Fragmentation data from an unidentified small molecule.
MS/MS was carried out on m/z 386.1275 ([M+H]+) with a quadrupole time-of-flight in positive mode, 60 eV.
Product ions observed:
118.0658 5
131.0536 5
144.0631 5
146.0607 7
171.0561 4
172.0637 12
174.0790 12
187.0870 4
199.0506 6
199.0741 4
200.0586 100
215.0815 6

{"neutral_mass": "385.1193", "fragments": "215.0815 C12H11N2O2+, 199.0506 C11H7N2O2+, 187.0870 C11H11N2O+, 146.0607 C9H8NO+, 118.0658 C8H8N+", "formula": "C20H20ClN3O3", "rdbe": "12", "smiles": "COc1ccccc1-c1nn(C)cc1C(=O)NCCOc1ccc(Cl)cc1"}
